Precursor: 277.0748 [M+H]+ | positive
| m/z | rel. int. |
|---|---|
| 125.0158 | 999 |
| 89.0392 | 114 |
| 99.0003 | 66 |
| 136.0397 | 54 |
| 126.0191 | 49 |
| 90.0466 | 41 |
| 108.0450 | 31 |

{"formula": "C14H13ClN2O2", "fragments": "136.0397 C7H6NO2+, 125.0158 C7H6Cl+, 89.0392 C7H5+", "diagnostic_ions": "125.0158 = chlorobenzyl", "smiles": "O=C(NCc1ccc(Cl)cc1)c1conc1C1CC1", "instrument": "Bruker timsTOF Pro 2", "collision_energy": "20/40/60 eV combined", "ccs": "165.2"}
